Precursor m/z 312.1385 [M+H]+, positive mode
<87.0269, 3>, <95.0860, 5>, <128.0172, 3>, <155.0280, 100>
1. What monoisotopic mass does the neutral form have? 311.1304
2. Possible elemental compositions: C14H21N3O3S (+2.8 ppm), C10H21N3O8 (-5.3 ppm), C15H22NO4P (+8.3 ppm); 33 CHNOPSFCl formulas within 10 ppm
3. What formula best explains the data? C14H21N3O3S
4. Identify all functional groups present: amide; alcohol; thiazole
5. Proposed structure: Cc1nc(NC(=O)C(=O)NCC2(O)CCCCC2)sc1C
6. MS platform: Bruker timsTOF Pro 2
7. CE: 40 eV
8. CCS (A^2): 179.2
